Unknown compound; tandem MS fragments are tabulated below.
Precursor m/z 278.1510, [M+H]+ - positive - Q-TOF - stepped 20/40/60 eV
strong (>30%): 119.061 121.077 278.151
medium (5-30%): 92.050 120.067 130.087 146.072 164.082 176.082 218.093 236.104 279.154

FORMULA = C14H19N3O3
SMILES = CC(C)N(CCC(=O)O)C(=O)c1ccnc(C2CC2)n1
